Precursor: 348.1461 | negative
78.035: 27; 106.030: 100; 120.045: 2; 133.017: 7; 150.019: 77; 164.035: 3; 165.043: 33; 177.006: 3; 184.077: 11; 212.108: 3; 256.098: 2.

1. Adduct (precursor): [M-H]-
2. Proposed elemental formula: C18H23NO6
3. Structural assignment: COC(=O)c1cc(OC)ccc1NC(=O)CC1(C(=O)O)CCCCC1
4. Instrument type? Bruker timsTOF Pro 2
5. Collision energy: 60 eV
6. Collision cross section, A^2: 183.7
